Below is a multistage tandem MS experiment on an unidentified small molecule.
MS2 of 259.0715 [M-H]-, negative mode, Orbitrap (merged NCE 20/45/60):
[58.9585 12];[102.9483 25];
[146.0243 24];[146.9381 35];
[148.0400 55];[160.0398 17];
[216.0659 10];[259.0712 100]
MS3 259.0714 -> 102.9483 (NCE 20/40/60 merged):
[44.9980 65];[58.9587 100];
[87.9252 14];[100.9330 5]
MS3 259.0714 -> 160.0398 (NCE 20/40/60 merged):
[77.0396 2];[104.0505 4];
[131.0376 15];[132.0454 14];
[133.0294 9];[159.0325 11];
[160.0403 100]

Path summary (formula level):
C13H11N2O4- -(C4H5NO2)-> C9H6NO2-
Candidate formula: C13H12N2O4
SMILES: O=C1CCC(N2Cc3cc(O)ccc3C2=O)C(=O)N1
